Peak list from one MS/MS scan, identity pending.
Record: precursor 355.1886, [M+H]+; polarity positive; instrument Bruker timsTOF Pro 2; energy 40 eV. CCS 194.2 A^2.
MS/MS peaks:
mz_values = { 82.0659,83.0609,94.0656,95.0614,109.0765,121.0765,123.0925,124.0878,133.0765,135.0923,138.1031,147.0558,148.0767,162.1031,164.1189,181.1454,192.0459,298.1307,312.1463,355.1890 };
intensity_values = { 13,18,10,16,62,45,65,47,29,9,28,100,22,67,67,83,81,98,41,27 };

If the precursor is [M+H]+, then M = 355.1886 - 1.0073 = 354.1813 Da.
Of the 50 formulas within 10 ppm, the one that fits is C18H22N6O2 (+2.5 ppm, RDBE 11).
MS2 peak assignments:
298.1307 C15H16N5O2+, loss of C3H7N
181.1454 C9H17N4+, loss of C9H6N2O2
164.1189 C9H14N3+, loss of C9H9N3O2
162.1031 C9H12N3+, loss of C9H11N3O2
147.0558 C8H7N2O+, loss of C10H16N4O
123.0925 C7H11N2+, loss of C11H12N4O2
109.0765 C6H9N2+, loss of C12H14N4O2
Proposed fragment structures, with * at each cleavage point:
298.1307 *C(NC(=O)Cc1ccc2[nH]c(=O)[nH]c2c1)C(*)c1cncn1C
181.1454 *NC1CN(C)CC1c1cncn1C
164.1189 *C1CN(C)CC1c1cncn1C
162.1031 *C1CN(C)CC1c1cncn1C
Best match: CN1CC(NC(=O)Cc2ccc3[nH]c(=O)[nH]c3c2)C(c2cncn2C)C1 [C18H22N6O2]
